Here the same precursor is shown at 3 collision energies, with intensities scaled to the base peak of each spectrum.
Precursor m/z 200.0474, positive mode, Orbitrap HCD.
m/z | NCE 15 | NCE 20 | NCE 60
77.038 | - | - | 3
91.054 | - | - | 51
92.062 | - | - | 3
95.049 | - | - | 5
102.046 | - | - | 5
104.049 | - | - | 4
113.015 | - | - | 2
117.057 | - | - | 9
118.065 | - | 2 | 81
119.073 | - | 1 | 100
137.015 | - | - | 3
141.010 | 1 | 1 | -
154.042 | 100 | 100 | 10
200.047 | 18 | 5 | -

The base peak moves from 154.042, C8H9ClN+, at the lowest energy to 119.073, C8H9N+, at the highest.
Note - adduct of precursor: [M+H]+. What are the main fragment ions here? 154.042 C8H9ClN+; 119.073 C8H9N+; 118.065 C8H8N+; 91.054 C7H7+. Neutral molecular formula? C9H10ClNO2. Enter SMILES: NC(Cc1ccccc1Cl)C(=O)O.
